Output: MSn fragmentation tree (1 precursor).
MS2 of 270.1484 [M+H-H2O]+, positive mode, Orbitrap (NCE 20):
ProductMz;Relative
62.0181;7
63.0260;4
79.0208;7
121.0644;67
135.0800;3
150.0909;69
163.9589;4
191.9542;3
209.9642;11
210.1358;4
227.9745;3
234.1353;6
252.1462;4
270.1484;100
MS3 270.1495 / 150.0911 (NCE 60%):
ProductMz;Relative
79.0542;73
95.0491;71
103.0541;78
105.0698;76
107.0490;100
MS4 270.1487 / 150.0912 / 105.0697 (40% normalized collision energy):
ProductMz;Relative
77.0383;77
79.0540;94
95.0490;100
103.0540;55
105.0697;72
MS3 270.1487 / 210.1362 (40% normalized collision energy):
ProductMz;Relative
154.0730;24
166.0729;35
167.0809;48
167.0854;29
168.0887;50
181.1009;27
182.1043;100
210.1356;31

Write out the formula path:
C17H20NO2+, minus C8H8O gives C9H12NO+, minus CH3NO gives C8H9+
{"formula": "C17H21NO3", "class": "Benzenoids > Benzene and substituted derivatives > Phenethylamines", "name": "ritodrine", "smiles": "CC(NCCc1ccc(O)cc1)C(O)c1ccc(O)cc1"}
